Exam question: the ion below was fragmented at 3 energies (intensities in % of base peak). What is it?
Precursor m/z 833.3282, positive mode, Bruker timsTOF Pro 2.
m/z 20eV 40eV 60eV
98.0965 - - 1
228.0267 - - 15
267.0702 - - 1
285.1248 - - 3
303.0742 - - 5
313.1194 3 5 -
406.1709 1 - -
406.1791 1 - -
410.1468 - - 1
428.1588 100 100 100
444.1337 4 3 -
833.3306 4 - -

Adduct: [2M+Na]+
Fragments: 428.1588 C23H23N3NaO4+
Formula: C23H23N3O4
Smiles: CC(C)(C(=O)Nc1ccccc1)N(C(=O)CN1C(=O)c2ccccc2C1=O)C1CC1
